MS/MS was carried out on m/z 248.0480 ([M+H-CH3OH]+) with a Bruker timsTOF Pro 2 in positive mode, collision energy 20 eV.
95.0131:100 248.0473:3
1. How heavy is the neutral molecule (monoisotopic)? 279.0662
2. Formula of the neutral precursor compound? C14H14ClNO3
3. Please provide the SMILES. COC(CNC(=O)c1ccoc1)c1cccc(Cl)c1
